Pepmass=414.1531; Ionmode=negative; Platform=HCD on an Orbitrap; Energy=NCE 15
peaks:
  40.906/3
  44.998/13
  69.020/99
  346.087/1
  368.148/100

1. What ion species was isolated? [M+HCOO]-
2. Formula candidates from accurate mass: C17H19N7O3 (-0.1 ppm), C9H20F5N7O3 (+0.3 ppm), C15H28ClNO7 (-1.4 ppm), C14H28FN3O3S2 (-1.9 ppm); 35 CHNOPSFCl formulas within 5 ppm
3. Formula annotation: C17H19N7O3
4. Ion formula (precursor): C18H20N7O5-
5. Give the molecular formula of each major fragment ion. 368.148 C17H18N7O3-; 69.020 CHN4-
6. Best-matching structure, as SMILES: CC12CCC(=O)N1c1ccccc1C(=O)N2CC(=O)NCCn1ncnn1
